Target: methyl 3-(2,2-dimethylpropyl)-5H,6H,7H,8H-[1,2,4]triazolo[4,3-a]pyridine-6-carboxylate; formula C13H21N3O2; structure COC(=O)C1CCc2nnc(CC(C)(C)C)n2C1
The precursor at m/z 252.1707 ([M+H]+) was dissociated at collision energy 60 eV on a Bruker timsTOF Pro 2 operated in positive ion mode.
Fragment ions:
strong (>30%): 136.088
medium (5-30%): 78.035 95.061 97.064 121.064 122.071 134.072
weak (<5%): 93.045 96.056 110.072 135.079 178.135
CCS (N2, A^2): 156.6
